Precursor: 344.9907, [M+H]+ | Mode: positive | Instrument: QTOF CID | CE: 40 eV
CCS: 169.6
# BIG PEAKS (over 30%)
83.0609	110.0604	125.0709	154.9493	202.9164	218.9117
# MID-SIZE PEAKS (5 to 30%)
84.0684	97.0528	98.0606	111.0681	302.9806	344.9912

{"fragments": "218.9117 C6H4BrO2S+; 110.0604 C6H8NO+; 83.0609 C4H7N2+", "formula": "C12H13BrN2O3S", "groups": "sulfonamide, benzene ring, aryl bromide", "smiles": "Cc1nc(C)c(CNS(=O)(=O)c2ccc(Br)cc2)o1"}
